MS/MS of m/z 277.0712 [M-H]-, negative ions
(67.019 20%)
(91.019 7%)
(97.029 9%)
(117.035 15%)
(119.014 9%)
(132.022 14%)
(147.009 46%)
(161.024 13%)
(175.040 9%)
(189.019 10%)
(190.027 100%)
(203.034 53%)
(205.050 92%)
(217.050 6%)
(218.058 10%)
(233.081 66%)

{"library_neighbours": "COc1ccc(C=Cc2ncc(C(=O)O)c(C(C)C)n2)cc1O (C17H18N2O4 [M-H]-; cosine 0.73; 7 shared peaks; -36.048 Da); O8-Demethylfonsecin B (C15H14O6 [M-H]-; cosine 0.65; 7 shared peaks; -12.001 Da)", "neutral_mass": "278.0790", "candidate_formulas": "C10H18F4S2 (-0.5 ppm), C9H15ClN4O4 (+1.1 ppm), C14H14O6 (-2.0 ppm), C15H15FO2S (+2.9 ppm); 17 CHNOPSFCl formulas within 5 ppm", "formula": "C14H14O6", "precursor_ion": "C14H13O6-", "fragments": "233.081 C13H13O4-; 205.050 C11H9O4-; 190.027 C10H6O4-", "smiles": "COc1cc(OC)c2c(=O)cc(CCC(=O)O)oc2c1", "instrument": "Orbitrap ID-X, MSn scans merged into one pseudo-MS2", "collision_energy": "stepped or merged NCE 20/30/40/60"}
